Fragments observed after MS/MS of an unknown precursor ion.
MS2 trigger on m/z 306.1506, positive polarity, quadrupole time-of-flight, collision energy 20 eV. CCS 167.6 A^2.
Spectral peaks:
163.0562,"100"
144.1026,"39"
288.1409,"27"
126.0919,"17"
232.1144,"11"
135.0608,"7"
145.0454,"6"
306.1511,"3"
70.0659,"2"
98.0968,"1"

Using [M+H]+, the arithmetic 306.1506 - 1.0073 gives 305.1433 Da for M.
Exam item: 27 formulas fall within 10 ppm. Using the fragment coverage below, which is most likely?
C8H22F2N5O3P +1.6 ppm, 91%
C17H20FNO3 +2.0 ppm, 99%
C7H18F3N7O3 +3.3 ppm, 43%
C10H17F2N7O2 +7.0 ppm, 36%
Most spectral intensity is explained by C17H20FNO3; it sits at +2.0 ppm with RDBE 8.
Given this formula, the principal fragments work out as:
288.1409 C17H19FNO2+, loss of water (H2O)
232.1144 C14H15FNO+, loss of C3H6O2 (methyl acetate or propionic acid)
163.0562 C10H8FO+, loss of C7H13NO2
145.0454 C10H6F+, loss of C7H15NO3
144.1026 C7H14NO2+, loss of C10H7FO
135.0608 C9H8F+, loss of C8H13NO3
126.0919 C7H12NO+, loss of C10H9FO2
The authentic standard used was 3-{N-cyclopropyl-1-[2-(2-fluorophenyl)cyclopropyl]formamido}-2-methylpropanoic acid, C17H20FNO3, SMILES CC(CN(C(=O)C1CC1c1ccccc1F)C1CC1)C(=O)O.
